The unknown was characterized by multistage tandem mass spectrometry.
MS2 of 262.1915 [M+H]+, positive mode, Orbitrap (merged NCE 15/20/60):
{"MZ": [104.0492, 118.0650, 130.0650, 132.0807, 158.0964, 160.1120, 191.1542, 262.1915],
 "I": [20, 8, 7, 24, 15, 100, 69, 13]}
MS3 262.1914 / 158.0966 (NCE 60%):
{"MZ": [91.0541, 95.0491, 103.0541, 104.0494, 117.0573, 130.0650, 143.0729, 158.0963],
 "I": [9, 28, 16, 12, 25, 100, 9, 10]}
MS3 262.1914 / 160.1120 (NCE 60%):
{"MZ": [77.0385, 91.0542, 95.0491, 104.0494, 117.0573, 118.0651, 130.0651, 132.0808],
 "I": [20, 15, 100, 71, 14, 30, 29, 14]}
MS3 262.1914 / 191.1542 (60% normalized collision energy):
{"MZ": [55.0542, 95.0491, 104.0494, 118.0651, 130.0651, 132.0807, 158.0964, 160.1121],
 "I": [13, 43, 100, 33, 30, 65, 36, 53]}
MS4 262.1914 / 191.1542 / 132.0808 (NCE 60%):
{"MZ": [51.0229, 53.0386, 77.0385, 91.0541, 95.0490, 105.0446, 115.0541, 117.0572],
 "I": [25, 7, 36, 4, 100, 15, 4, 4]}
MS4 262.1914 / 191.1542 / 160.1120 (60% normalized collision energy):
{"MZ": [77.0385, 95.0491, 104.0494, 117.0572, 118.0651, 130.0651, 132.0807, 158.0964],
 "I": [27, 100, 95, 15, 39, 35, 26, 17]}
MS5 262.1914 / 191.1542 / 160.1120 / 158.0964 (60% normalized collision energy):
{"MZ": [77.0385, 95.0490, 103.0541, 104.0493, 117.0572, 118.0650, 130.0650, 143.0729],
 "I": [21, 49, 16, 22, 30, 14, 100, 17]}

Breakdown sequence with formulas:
C15H24N3O+, minus C4H12N2O gives C11H12N+
C15H24N3O+, minus C4H10N2O gives C11H14N+
C15H24N3O+, minus C3H5NO gives C12H19N2+, minus C3H9N gives C9H10N+
C15H24N3O+, minus C3H5NO gives C12H19N2+, minus CH5N gives C11H14N+, minus H2 gives C11H12N+
Formula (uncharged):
C15H23N3O
Annotated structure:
C(C)NC(=O)N(C)C1CCCN(c2ccccc2)C1
